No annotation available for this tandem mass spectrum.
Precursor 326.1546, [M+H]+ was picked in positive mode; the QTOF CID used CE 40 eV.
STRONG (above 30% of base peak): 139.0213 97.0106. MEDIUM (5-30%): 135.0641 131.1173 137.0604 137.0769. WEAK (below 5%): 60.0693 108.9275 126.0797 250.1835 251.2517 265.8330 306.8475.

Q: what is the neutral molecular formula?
C15H23N3O3S
Q: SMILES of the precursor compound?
CCc1ccsc1C(=O)NCC(=O)NCCN1CCOCC1
